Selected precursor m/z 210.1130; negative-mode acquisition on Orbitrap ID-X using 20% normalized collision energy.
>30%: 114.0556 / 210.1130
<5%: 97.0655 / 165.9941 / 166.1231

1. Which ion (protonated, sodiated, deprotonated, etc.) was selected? [M-H]-
2. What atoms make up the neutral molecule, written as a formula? C11H17NO3
3. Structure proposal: O=C(O)C1CCCN1C(=O)C1CCCC1
